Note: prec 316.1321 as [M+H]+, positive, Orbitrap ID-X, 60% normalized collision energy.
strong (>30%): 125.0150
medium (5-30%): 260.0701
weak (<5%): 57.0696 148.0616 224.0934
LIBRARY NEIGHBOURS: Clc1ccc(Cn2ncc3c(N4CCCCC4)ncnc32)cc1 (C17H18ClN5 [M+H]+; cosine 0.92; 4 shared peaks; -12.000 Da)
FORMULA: C16H18ClN5
FRAGMENTS: 260.0701 C12H11ClN5+; 224.0934 C12H10N5+; 125.0150 C7H6Cl+
DIAGNOSTIC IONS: 125.0150 = chlorobenzyl; 57.0696 = butyl cation
GROUPS: benzene ring; pyrazole; pyrimidine; aryl chloride
SMILES: CCC(C)Nc1ncnc2c1cnn2Cc1ccc(Cl)cc1
